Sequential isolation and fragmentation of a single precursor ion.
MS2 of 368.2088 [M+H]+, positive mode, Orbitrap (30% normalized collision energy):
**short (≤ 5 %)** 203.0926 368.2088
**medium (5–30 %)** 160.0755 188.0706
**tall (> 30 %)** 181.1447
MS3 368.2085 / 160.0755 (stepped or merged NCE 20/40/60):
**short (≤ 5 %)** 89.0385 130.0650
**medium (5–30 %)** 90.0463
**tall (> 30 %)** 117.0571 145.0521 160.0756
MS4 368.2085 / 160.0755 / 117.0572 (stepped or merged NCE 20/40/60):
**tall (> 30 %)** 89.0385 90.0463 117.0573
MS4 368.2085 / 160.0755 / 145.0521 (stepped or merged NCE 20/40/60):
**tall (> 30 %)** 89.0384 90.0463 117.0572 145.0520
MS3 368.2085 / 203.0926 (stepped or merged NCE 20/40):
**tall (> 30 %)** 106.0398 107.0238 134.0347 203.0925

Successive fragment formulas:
C20H26N5O2+, minus C10H16N4O gives C10H10NO+, minus C2H3O gives C8H7N+
C20H26N5O2+, minus C10H16N4O gives C10H10NO+, minus CH3 gives C9H7NO+
C20H26N5O2+, minus C10H15NO gives C10H11N4O+
Which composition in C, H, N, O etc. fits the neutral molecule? C20H25N5O2. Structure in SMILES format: CCn1cnnc1C1CCN(C(=O)Cc2c[nH]c3ccc(OC)cc23)CC1.
